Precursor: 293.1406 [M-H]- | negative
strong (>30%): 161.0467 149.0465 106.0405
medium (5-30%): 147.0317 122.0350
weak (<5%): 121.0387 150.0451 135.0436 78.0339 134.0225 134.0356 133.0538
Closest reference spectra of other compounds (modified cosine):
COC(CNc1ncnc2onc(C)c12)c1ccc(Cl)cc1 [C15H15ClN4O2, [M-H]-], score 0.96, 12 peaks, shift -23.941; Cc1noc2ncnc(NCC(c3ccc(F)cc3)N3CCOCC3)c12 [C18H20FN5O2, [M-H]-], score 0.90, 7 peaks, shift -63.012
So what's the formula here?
C17H18N4O
Structure, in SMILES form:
Cc1noc2ncnc(NCC3CCCc4ccccc43)c12
MS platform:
Bruker timsTOF Pro 2
Collision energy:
40 eV
CCS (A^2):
191.5
